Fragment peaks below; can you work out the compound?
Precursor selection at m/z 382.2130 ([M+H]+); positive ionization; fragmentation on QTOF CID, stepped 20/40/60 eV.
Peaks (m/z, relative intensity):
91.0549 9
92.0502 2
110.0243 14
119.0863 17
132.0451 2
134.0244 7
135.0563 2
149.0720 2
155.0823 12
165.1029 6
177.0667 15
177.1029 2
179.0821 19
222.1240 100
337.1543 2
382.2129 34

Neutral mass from [M+H]+: 382.2130 - 1.0073 = 381.2057 Da.
Mass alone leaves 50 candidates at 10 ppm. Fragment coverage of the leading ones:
C22H27N3O3 +1.3 ppm, 100%
C17H28ClN7O +3.5 ppm, 100%
C16H28N7O2P +4.0 ppm, 100%
C15H24FN9O2 +5.3 ppm, 100%
Coverage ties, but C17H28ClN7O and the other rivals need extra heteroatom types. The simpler C22H27N3O3 is right (+1.3 ppm; RDBE 11).
Formulas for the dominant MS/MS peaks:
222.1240 C11H16N3O2+, loss of C11H12O
179.0821 C9H11N2O2+, loss of C13H17NO
177.0667 C9H9N2O2+, loss of C13H19NO
155.0823 C7H11N2O2+, loss of C15H17NO
134.0244 C7H4NO2+, loss of C15H24N2O
119.0863 C9H11+, loss of C13H17N3O3
110.0243 C5H4NO2+, loss of C17H24N2O
Conclusion: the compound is c1ccc(C(C)(C)CC(=O)N2CC3CC2C3c2ocnc2C(=O)N(C)C)cc1, formula C22H27N3O3.
